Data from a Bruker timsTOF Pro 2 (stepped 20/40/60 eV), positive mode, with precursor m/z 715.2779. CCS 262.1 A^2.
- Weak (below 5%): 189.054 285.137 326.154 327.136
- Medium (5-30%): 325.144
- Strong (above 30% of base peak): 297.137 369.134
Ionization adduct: [2M+Na]+
Neutral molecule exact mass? 346.1441
Best-fit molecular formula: C17H19FN4O3
Fragment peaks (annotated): 369.134 C17H19FN4NaO3+; 325.144 C16H19FN4NaO+
What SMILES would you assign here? O=C(Cn1cc(C(=O)O)nn1)NC(c1ccccc1F)C1CCCC1
Give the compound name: 1-({[cyclopentyl(2-fluorophenyl)methyl]carbamoyl}methyl)-1H-1,2,3-triazole-4-carboxylic acid
